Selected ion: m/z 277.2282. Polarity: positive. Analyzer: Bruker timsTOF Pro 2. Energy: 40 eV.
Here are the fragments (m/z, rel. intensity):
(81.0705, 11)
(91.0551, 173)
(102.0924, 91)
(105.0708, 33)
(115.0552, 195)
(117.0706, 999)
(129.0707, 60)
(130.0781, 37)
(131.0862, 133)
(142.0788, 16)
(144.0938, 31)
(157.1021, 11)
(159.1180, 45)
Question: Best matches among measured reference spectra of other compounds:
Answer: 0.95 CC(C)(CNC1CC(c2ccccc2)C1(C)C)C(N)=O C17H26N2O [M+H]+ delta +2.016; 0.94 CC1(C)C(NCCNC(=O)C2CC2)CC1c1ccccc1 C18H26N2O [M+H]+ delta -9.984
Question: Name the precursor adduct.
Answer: [M+H]+
Question: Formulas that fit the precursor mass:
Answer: C17H28N2O (+2.8 ppm), C16H33ClO (-3.9 ppm), C14H32N2OS (-9.5 ppm); 6 CHNOPSFCl formulas within 10 ppm
Question: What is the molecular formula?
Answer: C17H28N2O
Question: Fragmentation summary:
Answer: 131.0862 C10H11+, 117.0706 C9H9+, 115.0552 C9H7+, 102.0924 C5H12NO+, 91.0551 C7H7+
Question: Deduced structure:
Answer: CN(C)CC(O)CNC1CC(c2ccccc2)C1(C)C
Question: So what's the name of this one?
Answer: 1-[(2,2-dimethyl-3-phenylcyclobutyl)amino]-3-(dimethylamino)propan-2-ol
